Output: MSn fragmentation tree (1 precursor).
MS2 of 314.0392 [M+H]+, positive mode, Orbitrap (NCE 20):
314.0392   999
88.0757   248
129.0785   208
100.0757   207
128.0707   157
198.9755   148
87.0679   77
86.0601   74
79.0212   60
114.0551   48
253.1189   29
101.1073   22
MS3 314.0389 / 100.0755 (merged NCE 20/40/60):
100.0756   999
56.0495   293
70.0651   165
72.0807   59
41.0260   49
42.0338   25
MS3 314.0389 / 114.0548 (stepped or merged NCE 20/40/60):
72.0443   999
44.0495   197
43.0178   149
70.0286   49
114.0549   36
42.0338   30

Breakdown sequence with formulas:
C13H17BrNO3+, minus C8H7BrO2 gives C5H10NO+
C13H17BrNO3+, minus C8H9BrO gives C5H8NO2+
Determine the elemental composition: C13H16BrNO3. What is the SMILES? Cc1ccc(OCC(=O)N2CCOCC2)c(Br)c1.
